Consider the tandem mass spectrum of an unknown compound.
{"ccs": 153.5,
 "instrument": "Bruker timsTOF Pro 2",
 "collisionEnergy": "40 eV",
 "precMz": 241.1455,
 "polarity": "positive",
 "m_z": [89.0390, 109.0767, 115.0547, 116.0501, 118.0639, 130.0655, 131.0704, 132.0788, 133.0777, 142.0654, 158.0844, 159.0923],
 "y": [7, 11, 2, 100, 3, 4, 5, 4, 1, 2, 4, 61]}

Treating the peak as [M+H]+ leaves a neutral of 241.1455 - 1.0073 = 240.1382 Da.
Tolerance 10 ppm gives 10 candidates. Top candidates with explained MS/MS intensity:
C11H17FN4O -1.7 ppm, 9%
C14H16N4 +3.0 ppm, 94%
C13H21ClN2 -4.6 ppm, 6%
C13H20O4 +8.6 ppm, 5%
Going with C14H16N4 here - most fragments fit it, +3.0 ppm off, RDBE 9.
Working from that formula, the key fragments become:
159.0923 C10H11N2+, loss of C4H6N2
158.0844 C10H10N2+, loss of C4H7N2
116.0501 C8H6N+, loss of C6H11N3
109.0767 C6H9N2+, loss of C8H8N2
89.0390 C7H5+, loss of C7H12N4
These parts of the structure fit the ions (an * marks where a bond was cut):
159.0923 *CCNCc1ccccc1C#N
158.0844 *CCNCc1ccccc1C#N
116.0501 *Cc1ccccc1C#N
109.0767 *CCn1cc(C)cn1
The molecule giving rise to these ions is Cc1cnn(CCNCc2ccccc2C#N)c1 (C14H16N4).
